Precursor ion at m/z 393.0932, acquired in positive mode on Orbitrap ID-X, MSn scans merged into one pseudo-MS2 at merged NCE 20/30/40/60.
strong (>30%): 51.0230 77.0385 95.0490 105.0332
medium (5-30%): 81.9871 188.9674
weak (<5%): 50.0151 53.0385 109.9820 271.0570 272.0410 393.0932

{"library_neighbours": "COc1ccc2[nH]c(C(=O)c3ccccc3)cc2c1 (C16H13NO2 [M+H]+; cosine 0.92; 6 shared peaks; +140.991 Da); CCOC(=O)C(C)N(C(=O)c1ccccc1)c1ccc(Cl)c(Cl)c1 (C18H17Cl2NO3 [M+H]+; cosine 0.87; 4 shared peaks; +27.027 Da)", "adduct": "[M+H]+", "formula": "C18H20N2O4S2", "diagnostic_ions": "105.0332 = benzoyl; 77.0385 = phenyl", "smiles": "CS(=O)(=O)c1csc(C(=O)N2CCC(NC(=O)c3ccccc3)CC2)c1"}
